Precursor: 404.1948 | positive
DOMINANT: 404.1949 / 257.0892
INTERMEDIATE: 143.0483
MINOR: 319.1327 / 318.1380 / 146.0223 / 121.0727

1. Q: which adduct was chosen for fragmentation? [M+Na]+
2. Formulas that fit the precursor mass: C22H27N3O3 (+0.9 ppm), C13H32N7O2PS (-5.3 ppm), C10H24F5N9O (+8.3 ppm); 50 CHNOPSFCl formulas within 10 ppm
3. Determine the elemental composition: C22H27N3O3
4. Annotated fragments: 257.0892 C12H14N2NaO3+; 143.0483 C10H7O+
5. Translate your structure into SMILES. CCNC(=O)COc1cccc(CNC(=O)N2CCC(c3ccccc3)C2)c1
6. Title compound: N-({3-[(ethylcarbamoyl)methoxy]phenyl}methyl)-3-phenylpyrrolidine-1-carboxamide
7. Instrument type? Bruker timsTOF Pro 2
8. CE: 40 eV
9. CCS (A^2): 198.9
